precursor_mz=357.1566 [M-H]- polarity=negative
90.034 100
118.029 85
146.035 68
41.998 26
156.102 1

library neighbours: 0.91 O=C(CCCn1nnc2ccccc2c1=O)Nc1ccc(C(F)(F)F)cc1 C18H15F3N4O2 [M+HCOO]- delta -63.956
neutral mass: 358.1641
candidate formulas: C18H22N4O4 (-0.6 ppm), C11H22N10O2S (-2.6 ppm), C12H31N4O2PS2 (+3.6 ppm); 34 CHNOPSFCl formulas within 5 ppm
formula: C18H22N4O4
fragments: 146.035 C7H4N3O-, 90.034 C6H4N-, 41.998 CNO-
smiles: O=c1c2ccccc2nnn1CCC(=O)N1CCCC(CCC(=O)O)C1
instrument: Orbitrap ID-X
collision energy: 60% (normalized)
